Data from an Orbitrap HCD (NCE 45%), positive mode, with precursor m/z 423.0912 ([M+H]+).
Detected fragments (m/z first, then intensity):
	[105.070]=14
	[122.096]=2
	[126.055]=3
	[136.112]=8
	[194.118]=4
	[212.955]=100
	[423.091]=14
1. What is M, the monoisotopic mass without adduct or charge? 422.0841
2. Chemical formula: C19H23BrN2O4
3. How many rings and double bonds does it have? 9
4. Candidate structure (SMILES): COc1ccc(Br)c(C(=O)N2C3CCC2CC2(C3)CN(C)C(=O)CO2)c1
